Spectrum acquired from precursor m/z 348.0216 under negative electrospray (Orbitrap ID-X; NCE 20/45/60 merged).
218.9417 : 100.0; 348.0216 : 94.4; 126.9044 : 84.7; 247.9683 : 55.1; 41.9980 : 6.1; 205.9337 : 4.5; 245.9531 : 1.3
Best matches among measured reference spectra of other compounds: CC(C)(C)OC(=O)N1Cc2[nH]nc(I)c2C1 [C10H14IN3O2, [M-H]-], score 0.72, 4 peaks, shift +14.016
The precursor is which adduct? [M-H]-
Formula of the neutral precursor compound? C11H16IN3O2
Annotate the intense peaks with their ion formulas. 247.9683 C6H7IN3-; 218.9417 C5H4IN2-; 205.9337 C4H3IN2-; 126.9044 I-; 41.9980 CNO-
Which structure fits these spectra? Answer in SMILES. N1(C(=O)OC(C)(C)C)CCc2nc(I)[nH]c2C1
